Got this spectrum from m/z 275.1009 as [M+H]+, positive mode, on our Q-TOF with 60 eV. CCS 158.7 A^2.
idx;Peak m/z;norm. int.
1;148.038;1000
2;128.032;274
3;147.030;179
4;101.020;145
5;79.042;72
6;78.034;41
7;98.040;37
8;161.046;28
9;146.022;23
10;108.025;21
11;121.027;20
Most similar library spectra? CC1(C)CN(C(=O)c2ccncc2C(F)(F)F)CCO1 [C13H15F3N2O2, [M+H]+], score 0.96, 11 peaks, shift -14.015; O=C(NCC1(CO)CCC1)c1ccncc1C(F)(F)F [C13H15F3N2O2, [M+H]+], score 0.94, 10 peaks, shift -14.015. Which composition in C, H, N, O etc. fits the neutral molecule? C12H13F3N2O2. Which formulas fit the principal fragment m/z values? 148.038 C6H5F3N+, 147.030 C6H4F3N+, 78.034 C5H4N+. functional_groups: amide, pyridine, morpholine, trifluoromethyl. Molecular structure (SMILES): CC1CN(C(=O)c2ccncc2C(F)(F)F)CCO1. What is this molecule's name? 2-methyl-4-[3-(trifluoromethyl)pyridine-4-carbonyl]morpholine.
